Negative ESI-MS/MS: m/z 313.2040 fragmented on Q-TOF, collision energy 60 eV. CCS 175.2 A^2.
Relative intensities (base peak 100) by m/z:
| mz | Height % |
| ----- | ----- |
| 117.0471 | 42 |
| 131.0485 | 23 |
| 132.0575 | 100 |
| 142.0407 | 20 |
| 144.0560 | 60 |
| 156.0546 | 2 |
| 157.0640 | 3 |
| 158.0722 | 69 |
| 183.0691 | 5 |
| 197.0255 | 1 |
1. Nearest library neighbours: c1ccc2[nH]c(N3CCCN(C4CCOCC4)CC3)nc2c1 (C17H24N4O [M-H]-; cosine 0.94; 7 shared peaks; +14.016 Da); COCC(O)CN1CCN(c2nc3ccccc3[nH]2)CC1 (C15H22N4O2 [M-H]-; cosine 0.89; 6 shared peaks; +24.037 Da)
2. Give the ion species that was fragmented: [M-H]-
3. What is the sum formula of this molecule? C18H26N4O
4. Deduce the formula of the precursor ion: C18H25N4O-
5. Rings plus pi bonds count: 8
6. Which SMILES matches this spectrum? C=CCCC(O)CN1CCCN(c2nc3ccccc3[nH]2)CC1
